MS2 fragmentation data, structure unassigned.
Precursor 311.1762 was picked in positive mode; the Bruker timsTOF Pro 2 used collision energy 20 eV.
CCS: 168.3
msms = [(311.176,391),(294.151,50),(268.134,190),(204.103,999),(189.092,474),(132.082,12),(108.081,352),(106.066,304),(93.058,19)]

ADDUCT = [M+H]+
NEUTRAL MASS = 310.1681
FRAGMENTS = 294.151 C19H20NO2+, 204.103 C12H14NO2+, 189.092 C12H13O2+, 108.081 C7H10N+, 106.066 C7H8N+
FORMULA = C19H22N2O2
GROUPS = methoxy; secondary amine; benzene ring; pyridine; furan
SMILES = o1c(C(C)NCc2cccnc2C)c(C)c2cc(OC)ccc12
NAME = [1-(5-methoxy-3-methyl-1-benzofuran-2-yl)ethyl][(2-methylpyridin-3-yl)methyl]amine
